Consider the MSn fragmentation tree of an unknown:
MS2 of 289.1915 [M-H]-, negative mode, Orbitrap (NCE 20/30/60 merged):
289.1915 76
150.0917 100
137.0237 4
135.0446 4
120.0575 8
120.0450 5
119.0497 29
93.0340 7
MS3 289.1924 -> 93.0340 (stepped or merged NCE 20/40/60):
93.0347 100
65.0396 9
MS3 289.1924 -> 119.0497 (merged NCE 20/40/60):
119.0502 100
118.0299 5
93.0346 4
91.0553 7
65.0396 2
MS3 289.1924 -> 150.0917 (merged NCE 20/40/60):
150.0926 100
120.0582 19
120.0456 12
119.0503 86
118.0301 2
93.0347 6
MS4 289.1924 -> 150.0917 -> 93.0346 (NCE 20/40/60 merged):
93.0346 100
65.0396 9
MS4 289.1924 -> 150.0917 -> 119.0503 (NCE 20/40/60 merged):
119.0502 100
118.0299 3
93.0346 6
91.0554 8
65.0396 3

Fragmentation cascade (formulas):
C17H25N2O2- -(C11H20N2O)-> C6H5O-
C17H25N2O2- -(C9H18N2O)-> C8H7O-
C17H25N2O2- -(C8H13NO)-> C9H12NO- -(C3H7N)-> C6H5O-
C17H25N2O2- -(C8H13NO)-> C9H12NO- -(CH5N)-> C8H7O-
Formula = C17H26N2O2
Smiles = CC(c1cccc(O)c1)N(C)C(=O)NC1CCCCCC1
